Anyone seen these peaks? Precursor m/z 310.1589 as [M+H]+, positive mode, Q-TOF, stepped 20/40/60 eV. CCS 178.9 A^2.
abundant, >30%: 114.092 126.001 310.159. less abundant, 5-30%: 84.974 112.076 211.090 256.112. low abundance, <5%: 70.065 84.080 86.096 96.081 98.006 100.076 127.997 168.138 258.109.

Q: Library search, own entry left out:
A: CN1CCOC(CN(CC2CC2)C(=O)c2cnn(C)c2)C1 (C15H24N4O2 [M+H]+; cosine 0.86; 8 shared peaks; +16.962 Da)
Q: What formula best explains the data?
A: C15H23N3O2S
Q: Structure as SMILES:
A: C1(CN(CC2CC2)C(=O)c2csnc2C)CN(C)CCO1
Q: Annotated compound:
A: N-(cyclopropylmethyl)-3-methyl-N-[(4-methylmorpholin-2-yl)methyl]-1,2-thiazole-4-carboxamide
